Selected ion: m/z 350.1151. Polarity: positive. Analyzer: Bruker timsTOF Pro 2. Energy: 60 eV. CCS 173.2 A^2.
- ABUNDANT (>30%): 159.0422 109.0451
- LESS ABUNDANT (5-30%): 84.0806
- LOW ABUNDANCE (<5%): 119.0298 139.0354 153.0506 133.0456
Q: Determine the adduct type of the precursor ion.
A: [M+NH4]+
Q: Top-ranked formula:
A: C14H15F3N2O2S
Q: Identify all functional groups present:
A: nitrile, sulfonamide, benzene ring, trifluoromethyl
Q: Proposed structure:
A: CN(C1(C#N)CCC1)S(=O)(=O)Cc1ccccc1C(F)(F)F
Q: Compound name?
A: N-(1-cyanocyclobutyl)-N-methyl-1-[2-(trifluoromethyl)phenyl]methanesulfonamide
